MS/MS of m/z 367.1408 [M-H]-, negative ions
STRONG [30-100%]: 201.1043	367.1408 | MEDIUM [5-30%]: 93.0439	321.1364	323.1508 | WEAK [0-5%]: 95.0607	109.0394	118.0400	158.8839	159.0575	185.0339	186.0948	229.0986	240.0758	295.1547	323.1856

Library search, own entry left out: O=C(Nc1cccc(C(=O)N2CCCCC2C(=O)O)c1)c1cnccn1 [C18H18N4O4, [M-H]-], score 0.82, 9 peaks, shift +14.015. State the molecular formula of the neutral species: C19H20N4O4. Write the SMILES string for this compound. Cc1nccc(C(=O)Nc2cccc(C(=O)N3CCCCC3C(=O)O)c2)n1. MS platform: Bruker timsTOF Pro 2. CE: stepped 20/40/60 eV. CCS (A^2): 198.9.
